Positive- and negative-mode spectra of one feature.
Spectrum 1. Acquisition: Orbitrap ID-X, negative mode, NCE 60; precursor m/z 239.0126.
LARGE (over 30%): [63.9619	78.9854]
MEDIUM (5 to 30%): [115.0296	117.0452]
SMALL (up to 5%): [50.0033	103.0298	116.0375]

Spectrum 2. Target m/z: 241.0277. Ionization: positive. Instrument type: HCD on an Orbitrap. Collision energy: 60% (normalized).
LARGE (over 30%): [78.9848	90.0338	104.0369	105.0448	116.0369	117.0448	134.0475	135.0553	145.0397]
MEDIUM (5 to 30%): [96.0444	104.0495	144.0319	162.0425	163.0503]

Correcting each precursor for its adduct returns 240.0199 from 239.0126 as [M-H]-, 240.0204 from 241.0277 as [M+H]+.
What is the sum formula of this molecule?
C9H8N2O4S
Q: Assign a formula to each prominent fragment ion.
from the [M+H]+ precursor, 135.0553 C7H7N2O+; 134.0475 C7H6N2O+; 117.0448 C7H5N2+; 116.0369 C7H4N2+; 78.9848 CH3O2S+
Which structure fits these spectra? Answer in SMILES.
C(=O)(O)c1nc(S(C)(=O)=O)n2ccccc12
